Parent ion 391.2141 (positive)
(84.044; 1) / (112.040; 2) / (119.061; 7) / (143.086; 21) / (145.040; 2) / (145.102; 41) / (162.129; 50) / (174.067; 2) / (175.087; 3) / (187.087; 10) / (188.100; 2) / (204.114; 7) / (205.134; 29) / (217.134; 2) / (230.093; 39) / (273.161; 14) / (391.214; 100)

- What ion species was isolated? [M+H]+
- Neutral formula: C23H26N4O2
- Can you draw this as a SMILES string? Cc1ccc(CC2CN(C(=O)NCC(C)c3nc(-c4ccccc4)no3)C2)cc1
- Instrument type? Bruker timsTOF Pro 2
- Energy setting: 20 eV
- Collision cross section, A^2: 190.5
